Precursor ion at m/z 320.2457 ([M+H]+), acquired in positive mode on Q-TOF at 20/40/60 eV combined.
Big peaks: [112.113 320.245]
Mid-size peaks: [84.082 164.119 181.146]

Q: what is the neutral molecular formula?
C17H29N5O
Detected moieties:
amide, tertiary amine, piperidine
Structure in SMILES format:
CCN1CCCCC1C(=O)NCCc1nnc2n1CCCCC2
